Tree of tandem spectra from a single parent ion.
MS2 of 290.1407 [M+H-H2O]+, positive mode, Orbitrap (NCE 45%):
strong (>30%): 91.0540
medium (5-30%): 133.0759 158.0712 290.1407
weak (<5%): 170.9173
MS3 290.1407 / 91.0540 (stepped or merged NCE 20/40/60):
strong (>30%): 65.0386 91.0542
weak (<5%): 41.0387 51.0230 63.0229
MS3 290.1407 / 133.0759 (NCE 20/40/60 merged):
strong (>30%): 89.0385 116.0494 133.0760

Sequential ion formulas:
C17H16N5+, minus C10H9N5 gives C7H7+
1. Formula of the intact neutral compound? C17H17N5O
2. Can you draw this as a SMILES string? Nc1nc(NCc2ccccc2)nc(-c2ccccc2CO)n1
3. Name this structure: Ogerin
